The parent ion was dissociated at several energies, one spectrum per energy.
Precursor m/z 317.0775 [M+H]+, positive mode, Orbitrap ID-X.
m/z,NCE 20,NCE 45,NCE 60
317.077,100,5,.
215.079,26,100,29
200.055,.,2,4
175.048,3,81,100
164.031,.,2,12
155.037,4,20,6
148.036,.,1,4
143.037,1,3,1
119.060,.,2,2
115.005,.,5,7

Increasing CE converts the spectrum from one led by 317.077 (C13H13ClF3N4+) to one led by 175.048 (C7H6F3N2+).
{"fragments": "215.079 C10H10F3N2+; 175.048 C7H6F3N2+; 155.037 C7H8ClN2+", "formula": "C13H12ClF3N4", "smiles": "n1cc(Cl)cn1CC1CN(c2ccc(C(F)(F)F)cn2)C1", "name": "2-{3-[(4-chloro-1H-pyrazol-1-yl)methyl]azetidin-1-yl}-5-(trifluoromethyl)pyridine"}
